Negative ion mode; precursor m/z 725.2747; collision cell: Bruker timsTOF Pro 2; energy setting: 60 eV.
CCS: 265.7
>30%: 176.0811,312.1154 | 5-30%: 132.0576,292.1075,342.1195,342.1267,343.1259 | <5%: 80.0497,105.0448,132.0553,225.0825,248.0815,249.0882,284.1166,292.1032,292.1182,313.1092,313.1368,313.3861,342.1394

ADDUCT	[2M-H]-
FORMULA	C18H19F2N3O3
FRAGMENTS	312.1154 C17H15FN3O2-; 132.0553 C7H6N3-; 105.0448 C6H5N2-
RDBE	10
SMILES	O1C(C)Cc2c(C(=O)NC3(c4c(F)cccc4F)COC3)n[nH]c2C1C
